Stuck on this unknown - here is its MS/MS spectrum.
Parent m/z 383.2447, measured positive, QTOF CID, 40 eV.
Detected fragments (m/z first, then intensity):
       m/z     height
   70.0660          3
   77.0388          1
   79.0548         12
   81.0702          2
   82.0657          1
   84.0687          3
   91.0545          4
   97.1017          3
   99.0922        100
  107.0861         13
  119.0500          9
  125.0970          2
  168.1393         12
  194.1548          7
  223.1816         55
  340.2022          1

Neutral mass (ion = [M+H]+): 383.2447 - 1.0073 = 382.2374 Da.
With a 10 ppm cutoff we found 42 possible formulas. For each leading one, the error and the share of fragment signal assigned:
C22H30N4O2 +1.4 ppm, 100%
C19H31FN4O3 -1.6 ppm, 100%
C20H35N2O3P -2.9 ppm, 100%
C21H35ClN2O2 -3.4 ppm, 100%
C15H27FN10O +5.5 ppm, 100%
Equal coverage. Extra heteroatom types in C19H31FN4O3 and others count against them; C22H30N4O2 stands (+1.4 ppm, RDBE 10).
Subformula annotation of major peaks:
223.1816 C13H23N2O+, loss of C9H8N2O
194.1548 C12H20NO+, loss of C10H11N3O
168.1393 C10H18NO+, loss of C12H13N3O
119.0500 C8H7O+, loss of C14H24N4O
107.0861 C8H11+, loss of C14H20N4O2
99.0922 C5H11N2+, loss of C17H20N2O2
79.0548 C6H7+, loss of C16H24N4O2
Pieces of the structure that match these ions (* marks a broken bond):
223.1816 *CN1CCN(C(=O)CCC2CCCC2)CC1
194.1548 *CCN(CC*)C(=O)CCC1CCCC1
99.0922 *CN1CCN(*)CC1
79.0548 *c1ccccc1*
The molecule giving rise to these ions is Cc1ccccc1-c1nc(CN2CCN(C(=O)CCC3CCCC3)CC2)no1 (C22H30N4O2).
